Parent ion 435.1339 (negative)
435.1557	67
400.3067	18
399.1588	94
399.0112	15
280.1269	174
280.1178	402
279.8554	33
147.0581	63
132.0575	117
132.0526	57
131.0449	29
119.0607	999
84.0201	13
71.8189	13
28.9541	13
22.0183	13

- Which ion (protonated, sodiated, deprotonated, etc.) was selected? [M+Cl]-
- What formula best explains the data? C22H20N6O2
- Major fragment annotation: 280.1178 C15H14N5O-; 132.0575 C7H6N3-; 119.0607 C7H7N2-
- What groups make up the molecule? urea, benzene ring, pyrazole
- Deduced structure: O=C(Nc1ccccc1)Nc1ccc(-c2noc(C3CCc4cn[nH]c4C3)n2)cc1
- MS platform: Bruker timsTOF Pro 2
- CE: 20/40/60 eV combined
- Collision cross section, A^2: 289.9
